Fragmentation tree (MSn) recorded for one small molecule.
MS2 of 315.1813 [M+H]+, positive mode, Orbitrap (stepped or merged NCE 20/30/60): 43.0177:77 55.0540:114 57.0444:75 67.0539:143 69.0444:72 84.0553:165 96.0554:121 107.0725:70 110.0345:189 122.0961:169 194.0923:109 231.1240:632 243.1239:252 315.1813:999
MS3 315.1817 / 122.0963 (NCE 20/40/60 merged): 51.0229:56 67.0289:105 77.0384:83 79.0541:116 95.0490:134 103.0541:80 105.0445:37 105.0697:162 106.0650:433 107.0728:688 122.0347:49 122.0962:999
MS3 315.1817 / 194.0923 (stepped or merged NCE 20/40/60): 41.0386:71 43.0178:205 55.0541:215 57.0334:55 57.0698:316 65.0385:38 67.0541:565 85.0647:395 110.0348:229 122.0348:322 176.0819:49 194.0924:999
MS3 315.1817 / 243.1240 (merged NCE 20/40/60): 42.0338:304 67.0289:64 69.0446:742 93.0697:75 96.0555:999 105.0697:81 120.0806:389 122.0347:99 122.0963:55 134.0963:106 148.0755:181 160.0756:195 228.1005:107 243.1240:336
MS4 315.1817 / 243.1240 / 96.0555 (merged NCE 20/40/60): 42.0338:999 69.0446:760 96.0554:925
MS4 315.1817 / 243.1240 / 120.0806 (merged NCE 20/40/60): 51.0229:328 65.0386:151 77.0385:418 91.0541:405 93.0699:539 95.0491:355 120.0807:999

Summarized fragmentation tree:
C17H23N4O2+, minus C9H11N3O2 gives C8H12N+
C17H23N4O2+, minus C8H11N gives C9H12N3O2+
C17H23N4O2+, minus C4H8O gives C13H15N4O+, minus C9H9NO gives C4H6N3+
C17H23N4O2+, minus C4H8O gives C13H15N4O+, minus C5H5N3O gives C8H10N+
{"formula": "C17H22N4O2", "smiles": "c1cc(NC(=O)Nc2cnn(C3CCOCC3)c2)cc(C)c1C"}
